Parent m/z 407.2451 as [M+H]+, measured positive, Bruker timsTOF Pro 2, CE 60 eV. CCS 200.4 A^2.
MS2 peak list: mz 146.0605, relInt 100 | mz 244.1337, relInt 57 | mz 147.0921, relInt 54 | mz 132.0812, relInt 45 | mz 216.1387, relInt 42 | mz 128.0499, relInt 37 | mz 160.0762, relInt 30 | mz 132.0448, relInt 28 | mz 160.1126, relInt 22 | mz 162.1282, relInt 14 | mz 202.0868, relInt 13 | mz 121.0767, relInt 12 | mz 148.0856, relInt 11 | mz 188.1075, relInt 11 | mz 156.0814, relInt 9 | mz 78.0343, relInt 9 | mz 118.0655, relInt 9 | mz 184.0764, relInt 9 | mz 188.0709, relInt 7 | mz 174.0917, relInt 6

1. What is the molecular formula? C24H30N4O2
2. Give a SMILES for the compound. CC1CCCN(C(=O)CCC(=O)N2CCN(c3ccccn3)CC2)c2ccccc21
3. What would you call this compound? 1-(5-methyl-2,3,4,5-tetrahydro-1H-1-benzazepin-1-yl)-4-[4-(pyridin-2-yl)piperazin-1-yl]butane-1,4-dione
